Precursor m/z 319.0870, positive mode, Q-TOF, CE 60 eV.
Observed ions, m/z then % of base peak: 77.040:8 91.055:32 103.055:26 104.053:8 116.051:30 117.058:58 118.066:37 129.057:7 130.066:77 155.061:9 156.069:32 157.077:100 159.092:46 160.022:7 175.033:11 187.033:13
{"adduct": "[M+H]+", "formula": "C14H14N4O3S", "name": "5-methyl-3-({[1-(2-methylphenyl)-1H-imidazol-2-yl]sulfonyl}methyl)-1,2,4-oxadiazole", "smiles": "O=S(=O)(Cc1noc(C)n1)c1nccn1-c1ccccc1C"}
